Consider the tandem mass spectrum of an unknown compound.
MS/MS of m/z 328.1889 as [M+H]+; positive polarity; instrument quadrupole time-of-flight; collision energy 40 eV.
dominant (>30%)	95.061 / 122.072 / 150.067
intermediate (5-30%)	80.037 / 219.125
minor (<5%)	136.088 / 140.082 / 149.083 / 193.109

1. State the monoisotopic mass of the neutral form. 327.1808
2. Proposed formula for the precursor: C16H22N7O+
3. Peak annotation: 219.125 C11H15N4O+, 150.067 C7H8N3O+, 122.072 C6H8N3+, 95.061 C5H7N2+, 80.037 C4H4N2+
4. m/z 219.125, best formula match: C11H15N4O+
5. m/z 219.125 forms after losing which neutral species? C5H7N3
6. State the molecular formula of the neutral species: C16H21N7O
7. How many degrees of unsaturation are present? 10
8. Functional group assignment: amide, piperazine, pyrimidine
9. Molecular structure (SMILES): Cc1nccc(N2CCN(C(=O)c3cnc(N(C)C)cn3)CC2)n1
